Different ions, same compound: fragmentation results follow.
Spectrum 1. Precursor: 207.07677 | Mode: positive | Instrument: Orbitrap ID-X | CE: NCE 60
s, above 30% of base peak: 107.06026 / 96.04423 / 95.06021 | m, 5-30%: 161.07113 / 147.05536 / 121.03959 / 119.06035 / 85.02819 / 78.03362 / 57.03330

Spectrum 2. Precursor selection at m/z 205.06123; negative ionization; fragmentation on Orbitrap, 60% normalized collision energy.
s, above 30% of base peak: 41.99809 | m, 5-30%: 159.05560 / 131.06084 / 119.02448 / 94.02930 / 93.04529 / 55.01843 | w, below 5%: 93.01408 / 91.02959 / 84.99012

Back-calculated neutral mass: 206.0695 from 207.07677 as [M+H]+; 206.0685 from 205.06123 as [M-H]-.
{"formula": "C10H10N2O3", "fragments": "from the [M+H]+ precursor, 119.06035 C7H7N2+; 107.06026 C6H7N2+; 96.04423 C5H6NO+; 95.06021 C5H7N2+; 85.02819 C4H5O2+", "smiles": "CC1(C(=O)O)CC(=O)N=C2C=CC=CN21"}
